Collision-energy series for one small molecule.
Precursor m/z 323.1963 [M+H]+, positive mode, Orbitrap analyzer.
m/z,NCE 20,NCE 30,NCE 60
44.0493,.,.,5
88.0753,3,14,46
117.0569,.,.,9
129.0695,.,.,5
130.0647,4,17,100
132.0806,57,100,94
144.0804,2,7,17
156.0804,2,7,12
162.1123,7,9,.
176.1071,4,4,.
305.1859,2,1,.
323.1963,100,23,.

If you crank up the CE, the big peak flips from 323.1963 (C17H27N2O4+) to 130.0647 (C9H8N+).
{"fragments": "156.0804 C11H10N+, 144.0804 C10H10N+, 132.0806 C9H10N+, 130.0647 C9H8N+, 88.0753 C4H10NO+", "formula": "C17H26N2O4", "smiles": "C(CO)N(CC(O)COC)CC(O)Cn1ccc2ccccc21", "name": "1-[(2-HYDROXY-3-METHOXYPROPYL)(2-HYDROXYETHYL)AMINO]-3-(1H-INDOL-1-YL)PROPAN-2-OL"}
